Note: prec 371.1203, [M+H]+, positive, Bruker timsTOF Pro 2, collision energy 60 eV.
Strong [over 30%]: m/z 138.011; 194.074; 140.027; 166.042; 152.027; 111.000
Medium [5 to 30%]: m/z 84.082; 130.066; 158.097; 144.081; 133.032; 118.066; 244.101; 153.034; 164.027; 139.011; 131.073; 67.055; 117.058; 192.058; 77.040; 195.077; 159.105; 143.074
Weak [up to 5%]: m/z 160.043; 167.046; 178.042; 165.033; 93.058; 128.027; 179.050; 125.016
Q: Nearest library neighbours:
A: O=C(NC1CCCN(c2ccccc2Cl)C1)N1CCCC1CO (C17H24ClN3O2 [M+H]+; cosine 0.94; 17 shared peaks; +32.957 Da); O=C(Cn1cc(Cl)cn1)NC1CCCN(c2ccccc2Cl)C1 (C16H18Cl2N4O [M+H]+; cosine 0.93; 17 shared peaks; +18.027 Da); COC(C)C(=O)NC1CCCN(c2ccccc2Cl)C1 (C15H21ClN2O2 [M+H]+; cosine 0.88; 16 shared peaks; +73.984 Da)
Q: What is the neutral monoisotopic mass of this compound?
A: 370.1118
Q: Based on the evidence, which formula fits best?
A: C17H23ClN2O3S
Q: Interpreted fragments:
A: 194.074 C11H13ClN+, 140.027 C7H7ClN+, 138.011 C7H5ClN+
Q: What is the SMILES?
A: O=C(NC1CCCN(c2ccccc2Cl)C1)C1CCS(=O)(=O)CC1
